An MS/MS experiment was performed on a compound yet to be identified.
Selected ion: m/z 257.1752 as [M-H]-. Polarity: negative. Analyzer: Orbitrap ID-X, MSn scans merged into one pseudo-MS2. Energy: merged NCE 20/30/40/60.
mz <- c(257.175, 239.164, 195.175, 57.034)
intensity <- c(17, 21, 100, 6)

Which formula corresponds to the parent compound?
C14H26O4
SMILES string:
O=C(O)CCCCCCCCCCCCC(=O)O
Give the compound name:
Tetradecanedioic acid
